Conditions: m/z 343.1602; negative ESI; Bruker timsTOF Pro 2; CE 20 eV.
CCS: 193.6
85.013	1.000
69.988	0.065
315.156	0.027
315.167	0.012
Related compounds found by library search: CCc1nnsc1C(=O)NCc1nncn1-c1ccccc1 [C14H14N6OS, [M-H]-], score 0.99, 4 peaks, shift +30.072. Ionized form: [M-H]-. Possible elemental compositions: C18H24N4OS (+1.1 ppm), C23H21FN2 (-4.1 ppm), C22H26ClF (-9.4 ppm); 49 CHNOPSFCl formulas within 10 ppm. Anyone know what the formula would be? C18H24N4OS. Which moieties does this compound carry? amide; tertiary amine; benzene ring; piperidine. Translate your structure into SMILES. C(CN1CCC(NC(=O)c2snnc2CC)CC1)c1ccccc1.
